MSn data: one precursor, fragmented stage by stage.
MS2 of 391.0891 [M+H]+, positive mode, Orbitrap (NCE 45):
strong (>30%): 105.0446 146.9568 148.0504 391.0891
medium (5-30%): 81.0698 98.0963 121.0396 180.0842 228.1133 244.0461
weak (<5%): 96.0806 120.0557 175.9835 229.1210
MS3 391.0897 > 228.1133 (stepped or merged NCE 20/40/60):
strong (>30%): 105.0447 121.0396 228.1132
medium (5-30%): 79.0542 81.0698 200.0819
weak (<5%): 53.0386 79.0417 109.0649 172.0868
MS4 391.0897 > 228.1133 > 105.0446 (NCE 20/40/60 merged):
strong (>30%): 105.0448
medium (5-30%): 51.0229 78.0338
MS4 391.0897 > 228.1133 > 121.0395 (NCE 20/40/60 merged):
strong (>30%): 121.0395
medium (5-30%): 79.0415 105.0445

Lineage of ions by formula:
C17H19N4O3S2+ -(C4H5NO2S2)-> C13H14N3O+
{"formula": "C17H18N4O3S2", "smiles": "O=S(=O)(NC1(c2nc(-c3cccnc3)no2)CCCCC1)c1cccs1"}
